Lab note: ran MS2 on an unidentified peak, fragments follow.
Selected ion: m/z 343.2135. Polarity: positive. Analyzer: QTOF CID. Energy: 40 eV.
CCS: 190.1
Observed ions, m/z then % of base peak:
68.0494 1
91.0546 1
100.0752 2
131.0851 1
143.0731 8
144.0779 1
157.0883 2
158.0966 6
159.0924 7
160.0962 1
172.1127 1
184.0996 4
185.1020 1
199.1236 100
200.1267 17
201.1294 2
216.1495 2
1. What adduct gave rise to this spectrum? [M+H]+
2. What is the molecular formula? C19H26N4O2
3. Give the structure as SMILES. COC1CNC(C(=O)NC(C)c2ccc(-n3nc(C)cc3C)cc2)C1
4. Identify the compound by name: (2R,4S)-N-{1-[4-(3,5-dimethyl-1H-pyrazol-1-yl)phenyl]ethyl}-4-methoxypyrrolidine-2-carboxamide
